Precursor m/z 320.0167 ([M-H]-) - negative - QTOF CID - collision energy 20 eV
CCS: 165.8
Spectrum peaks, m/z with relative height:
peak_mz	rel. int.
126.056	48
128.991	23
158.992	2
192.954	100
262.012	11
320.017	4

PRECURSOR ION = C12H12ClFNO4S-
FRAGMENTS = 262.012 C10H10ClFNO2S-; 192.954 C6H3ClFO2S-; 128.991 C6H3ClF-; 126.056 C6H8NO2-
FORMULA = C12H13ClFNO4S
RDBE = 6
SMILES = O=C(O)CN(CC1CC1)S(=O)(=O)c1ccc(F)cc1Cl
